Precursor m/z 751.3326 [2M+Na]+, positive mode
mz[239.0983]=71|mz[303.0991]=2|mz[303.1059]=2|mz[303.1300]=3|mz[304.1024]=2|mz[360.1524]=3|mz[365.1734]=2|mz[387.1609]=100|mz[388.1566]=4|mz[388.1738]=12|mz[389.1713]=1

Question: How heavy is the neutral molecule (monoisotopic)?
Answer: 364.1711
Question: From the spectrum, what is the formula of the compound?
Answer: C18H22F2N4O2
Question: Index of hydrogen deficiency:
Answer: 9
Question: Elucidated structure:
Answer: CC(C)Cc1nc(CN2CCN(C(=O)c3cc(F)ccc3F)CC2)no1
Question: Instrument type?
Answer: Bruker timsTOF Pro 2
Question: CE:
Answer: stepped 20/40/60 eV
Question: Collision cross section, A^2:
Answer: 270.3
